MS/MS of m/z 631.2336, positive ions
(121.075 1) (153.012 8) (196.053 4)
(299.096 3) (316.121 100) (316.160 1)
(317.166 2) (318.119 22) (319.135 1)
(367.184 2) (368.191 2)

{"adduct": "[2M+H]+", "formula": "C17H18ClN3O", "fragments": "316.121 C17H19ClN3O+, 196.053 C10H11ClNO+, 153.012 C8H6ClO+", "rdbe": "10", "smiles": "Cc1cc(C(=O)N2CCNC(c3cccnc3)C2)ccc1Cl", "instrument": "Bruker timsTOF Pro 2", "collision_energy": "40 eV", "ccs": "247.8"}
